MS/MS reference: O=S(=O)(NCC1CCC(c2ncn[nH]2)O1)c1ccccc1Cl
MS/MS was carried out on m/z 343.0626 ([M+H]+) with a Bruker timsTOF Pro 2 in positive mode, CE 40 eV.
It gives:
82.0656/58(C5H8N+) 98.0354/24(C3H4N3O+) 108.0563/36(C5H6N3+) 110.0718/17(C5H8N3+) 111.0003/82(C6H4Cl+) 114.0920/47 122.0723/46 133.0642/49 134.0720/64(C7H8N3+) 139.0063/19 152.0829/20 174.9623/100(C6H4ClO2S+)
Ion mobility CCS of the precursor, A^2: 172.1
